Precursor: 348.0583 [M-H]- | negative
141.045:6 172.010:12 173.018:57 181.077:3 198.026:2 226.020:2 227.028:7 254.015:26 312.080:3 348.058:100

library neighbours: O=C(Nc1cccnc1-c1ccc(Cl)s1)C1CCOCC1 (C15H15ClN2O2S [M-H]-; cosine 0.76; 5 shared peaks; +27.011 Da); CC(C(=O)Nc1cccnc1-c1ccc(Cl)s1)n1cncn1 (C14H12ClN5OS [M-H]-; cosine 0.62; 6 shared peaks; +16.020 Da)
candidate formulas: C16H16ClN3O2S (+1.1 ppm), C12H17FN3O4PS (-1.6 ppm), C8H11F4N5O6 (+3.0 ppm), C21H13ClFNO (-4.0 ppm), C15H13FN3O4P (+8.0 ppm); 104 CHNOPSFCl formulas within 10 ppm
formula: C16H16ClN3O2S
fragments: 227.028 C12H7N2OS-, 173.018 C9H5N2S-, 172.010 C9H4N2S-
rdbe: 10
smiles: CCN1CC(C(=O)Nc2cccnc2-c2ccc(Cl)s2)CC1=O
name: N-[2-(5-chlorothiophen-2-yl)pyridin-3-yl]-1-ethyl-5-oxopyrrolidine-3-carboxamide
instrument: Bruker timsTOF Pro 2
collision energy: 20/40/60 eV combined
ccs: 192.0
